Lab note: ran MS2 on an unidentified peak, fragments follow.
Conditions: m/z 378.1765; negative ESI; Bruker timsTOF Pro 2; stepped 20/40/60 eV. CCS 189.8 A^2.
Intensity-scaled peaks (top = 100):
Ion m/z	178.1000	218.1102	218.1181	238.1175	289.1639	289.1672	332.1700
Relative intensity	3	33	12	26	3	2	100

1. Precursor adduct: [M+HCOO]-
2. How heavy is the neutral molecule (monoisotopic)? 333.1776
3. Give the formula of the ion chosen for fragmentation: C15H23F3N5O3-
4. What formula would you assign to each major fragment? 332.1700 C14H21F3N5O-, 238.1175 C9H15F3N3O-
5. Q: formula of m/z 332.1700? C14H21F3N5O-
6. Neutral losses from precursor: CH2O2 (formic acid from the adduct) to 332.1700
7. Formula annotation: C14H22F3N5O
8. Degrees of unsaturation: 5
9. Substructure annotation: tertiary amine; urea; piperidine; pyrazole; trifluoromethyl
10. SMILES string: Cc1n[nH]cc1CNC(=O)NCC1CCN(CC(F)(F)F)CC1
